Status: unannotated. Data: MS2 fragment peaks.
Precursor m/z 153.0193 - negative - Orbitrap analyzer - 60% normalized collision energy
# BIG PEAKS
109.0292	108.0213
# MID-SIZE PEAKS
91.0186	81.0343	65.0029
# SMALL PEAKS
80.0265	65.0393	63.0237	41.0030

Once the [M-H]- adduct is accounted for, M = 153.0193 + 1.0073 = 154.0266 Da.
Note: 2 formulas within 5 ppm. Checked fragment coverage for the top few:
C7H6O4 -0.2 ppm, 100%
C5H8F2OS +1.2 ppm, 7%
Anyone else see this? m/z 108.0213 fits C6H4O2- from C7H6O4 but nothing from C5H8F2OS.
The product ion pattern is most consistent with C7H6O4 (mass error -0.2 ppm, RDBE 5).
What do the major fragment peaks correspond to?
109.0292 C6H5O2-, loss of carbon dioxide (CO2)
108.0213 C6H4O2-, loss of CHO2
91.0186 C6H3O-, loss of CH2O3
81.0343 C5H5O-, loss of C2O3
Fragment-to-structure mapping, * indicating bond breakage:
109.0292 *c1cccc(O)c1O
108.0213 *c1cccc(O)c1O
Superclass/class: Benzoic acids and derivatives
Best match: 2,3-Dihydroxybenzoic acid (C7H6O4), SMILES OC(=O)c1cccc(O)c1O
